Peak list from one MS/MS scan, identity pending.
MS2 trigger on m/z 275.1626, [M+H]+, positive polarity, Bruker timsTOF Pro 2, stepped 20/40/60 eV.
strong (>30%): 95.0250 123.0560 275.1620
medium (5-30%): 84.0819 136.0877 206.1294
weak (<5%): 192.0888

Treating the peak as [M+H]+ leaves a neutral of 275.1626 - 1.0073 = 274.1553 Da.
Filtering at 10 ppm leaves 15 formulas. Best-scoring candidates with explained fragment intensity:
C10H19FN6O2 -0.1 ppm, 100%
C11H23N4O2P -2.0 ppm, 93%
C13H18N6O +4.1 ppm, 100%
C7H20F2N6O3 -4.3 ppm, 89%
C10H22N6OS -8.2 ppm, 99%
Fragment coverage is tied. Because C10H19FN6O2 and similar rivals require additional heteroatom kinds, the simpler C13H18N6O is chosen (+4.1 ppm; RDBE 8).
Given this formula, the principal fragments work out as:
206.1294 C11H16N3O+, loss of C2H3N3
136.0877 C7H10N3+, loss of C6H9N3O
123.0560 C6H7N2O+, loss of C7H12N4
95.0250 C4H3N2O+, loss of C9H16N4
84.0819 C5H10N+, loss of C8H9N5O; tetrahydropyridinium (piperidine type)
Annotation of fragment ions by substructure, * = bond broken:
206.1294 *C1CCCCN1C(=O)c1ccn(CC)n1
136.0877 *CCCCC(*)c1nnc[nH]1
123.0560 *C(=O)c1ccn(CC)n1
95.0250 *C(=O)c1ccn(*)n1
Name: 1-(1-ethyl-1H-pyrazole-3-carbonyl)-2-(4H-1,2,4-triazol-3-yl)piperidine; Formula: C13H18N6O; SMILES: c1(C2CCCCN2C(=O)c2ccn(CC)n2)nnc[nH]1
